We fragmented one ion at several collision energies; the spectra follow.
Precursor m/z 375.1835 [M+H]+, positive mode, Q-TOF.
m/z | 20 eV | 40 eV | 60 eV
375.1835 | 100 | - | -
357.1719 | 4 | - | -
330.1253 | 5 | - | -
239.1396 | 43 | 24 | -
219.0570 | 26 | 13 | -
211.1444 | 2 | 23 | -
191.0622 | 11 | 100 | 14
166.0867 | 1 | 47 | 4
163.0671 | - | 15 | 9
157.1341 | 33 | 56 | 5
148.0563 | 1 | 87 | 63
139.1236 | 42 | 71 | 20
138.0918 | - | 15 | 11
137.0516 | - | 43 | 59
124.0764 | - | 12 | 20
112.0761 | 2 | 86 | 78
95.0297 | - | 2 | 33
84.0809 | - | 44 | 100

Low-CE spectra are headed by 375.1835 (C19H24FN4O3+); high-CE spectra are headed by 84.0809 (C5H10N+).
Candidate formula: C19H23FN4O3. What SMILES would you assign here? CCNC(=O)C1CCCN(C(=O)CCc2nc(-c3ccc(F)cc3)no2)C1.
